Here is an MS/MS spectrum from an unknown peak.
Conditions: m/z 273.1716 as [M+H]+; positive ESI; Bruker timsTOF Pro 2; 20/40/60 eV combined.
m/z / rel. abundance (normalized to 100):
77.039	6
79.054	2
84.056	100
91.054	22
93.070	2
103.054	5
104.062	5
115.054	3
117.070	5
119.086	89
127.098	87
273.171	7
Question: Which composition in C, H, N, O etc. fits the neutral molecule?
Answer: C15H20N4O
Question: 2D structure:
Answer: Cc1ccc(C)c(CC(=O)N(C)Cc2ncnn2C)c1
